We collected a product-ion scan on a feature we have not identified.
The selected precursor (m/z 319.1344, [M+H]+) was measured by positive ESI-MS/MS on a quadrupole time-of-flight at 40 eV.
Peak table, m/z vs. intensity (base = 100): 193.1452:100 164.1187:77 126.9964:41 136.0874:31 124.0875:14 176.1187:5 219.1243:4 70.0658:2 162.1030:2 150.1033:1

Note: [M+H]+ assumed; M = 319.1344 - 1.0073 = 318.1271 Da.
formula_candidates=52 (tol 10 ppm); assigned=C14H18N6OS; error=+2.7 ppm; rdbe=9
Fragment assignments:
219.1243 C11H15N4O+, loss of C3H4N2S
193.1452 C10H17N4+, loss of C4H2N2OS
176.1187 C10H14N3+, loss of C4H5N3OS
164.1187 C9H14N3+, loss of C5H5N3OS
136.0874 C7H10N3+, loss of C7H9N3OS
126.9964 C4H3N2OS+, loss of C10H16N4
124.0875 C6H10N3+, loss of C8H9N3OS
Likely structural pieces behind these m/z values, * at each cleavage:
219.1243 *C(=O)N1CCCC(c2nnc3n2CCC3)C1
193.1452 *N1CCCC(c2nnc3n2CCC3)C1
176.1187 *CCCC(C*)c1nnc2n1CCC2
126.9964 *C(=O)Nc1nccs1
With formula C14H18N6OS, the structure that explains the spectrum is n1nc(C2CCCN(C(=O)Nc3nccs3)C2)n2c1CCC2.
